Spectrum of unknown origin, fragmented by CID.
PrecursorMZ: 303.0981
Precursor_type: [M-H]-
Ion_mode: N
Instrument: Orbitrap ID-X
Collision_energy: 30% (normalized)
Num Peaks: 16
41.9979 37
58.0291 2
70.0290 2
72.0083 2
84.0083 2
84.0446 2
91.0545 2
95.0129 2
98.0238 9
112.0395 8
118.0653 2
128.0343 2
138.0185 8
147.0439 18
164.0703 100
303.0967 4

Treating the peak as [M-H]- leaves a neutral of 303.0981 + 1.0073 = 304.1054 Da.
Filtering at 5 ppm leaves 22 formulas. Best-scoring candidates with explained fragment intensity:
C10H17ClN6O3 +1.0 ppm, 100%
C13H18F2N2O2S -1.1 ppm, 100%
C9H17N6O4P +1.6 ppm, 100%
C15H16N2O5 -1.8 ppm, 100%
Fragment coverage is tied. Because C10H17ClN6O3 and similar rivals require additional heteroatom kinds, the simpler C15H16N2O5 is chosen (-1.8 ppm; RDBE 9).
With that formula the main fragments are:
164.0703 C9H10NO2-, loss of C6H5NO3
147.0439 C9H7O2-, loss of C6H8N2O3
138.0185 C6H4NO3-, loss of C9H11NO2
98.0238 C4H4NO2-, loss of C11H11NO3
41.9979 CNO-, loss of C14H15NO4; cyanate
The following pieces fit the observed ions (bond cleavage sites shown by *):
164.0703 *NC(Cc1ccccc1)C(=O)O
147.0439 *C(Cc1ccccc1)C(=O)O
138.0185 *C(=O)CCc1cc(=O)[nH]o1
98.0238 *Cc1cc(=O)[nH]o1
Record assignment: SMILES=O=C(CCc1cc(=O)[nH]o1)NC(Cc1ccccc1)C(=O)O; formula=C15H16N2O5
Chemotaxonomic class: Carboxylic acids and derivatives
